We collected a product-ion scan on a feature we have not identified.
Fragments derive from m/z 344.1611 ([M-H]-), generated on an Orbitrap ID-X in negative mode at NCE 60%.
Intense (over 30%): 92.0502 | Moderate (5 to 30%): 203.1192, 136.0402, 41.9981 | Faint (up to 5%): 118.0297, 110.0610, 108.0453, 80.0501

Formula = C18H23N3O4
Smiles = O=C(O)c1ccc(NC(=O)C2CCN(C(=O)N3CCCC3)CC2)cc1
